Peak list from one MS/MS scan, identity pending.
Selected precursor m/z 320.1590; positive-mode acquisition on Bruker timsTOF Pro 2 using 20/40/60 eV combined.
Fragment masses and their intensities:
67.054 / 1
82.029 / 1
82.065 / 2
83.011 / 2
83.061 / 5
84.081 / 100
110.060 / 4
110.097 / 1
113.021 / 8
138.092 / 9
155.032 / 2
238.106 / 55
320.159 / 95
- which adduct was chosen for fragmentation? [M+H]+
- Elemental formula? C14H20F3N3O2
- SMILES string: Cc1nccn1C1CCCN(C(=O)CCOCC(F)(F)F)C1
- Compound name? 1-[3-(2-methyl-1H-imidazol-1-yl)piperidin-1-yl]-3-(2,2,2-trifluoroethoxy)propan-1-one
